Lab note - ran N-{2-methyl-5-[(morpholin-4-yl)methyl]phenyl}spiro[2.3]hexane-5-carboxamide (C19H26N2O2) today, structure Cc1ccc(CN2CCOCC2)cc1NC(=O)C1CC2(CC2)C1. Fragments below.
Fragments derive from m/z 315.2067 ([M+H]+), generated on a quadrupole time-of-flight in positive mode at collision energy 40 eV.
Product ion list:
big peaks, 30-100%: [79.056 [C6H7+]	81.071 [C6H9+]	109.066 [C7H9O+]	120.082 [C8H10N+]	144.081 [C10H10N+]	146.061 [C9H8NO+]	160.077 [C10H10NO+]	172.076 [C11H10NO+]]
mid-size peaks, 5-30%: [77.040 [C6H5+]	122.096 [C8H12N+]	157.090 [C11H11N+]	158.061 [C10H8NO+]	158.098 [C11H12N+]	170.097 [C12H12N+]	185.121 [C13H15N+]	186.092 [C12H12NO+]	186.128 [C13H16N+]	195.105 [C14H13N+]	200.145 [C14H18N+]]
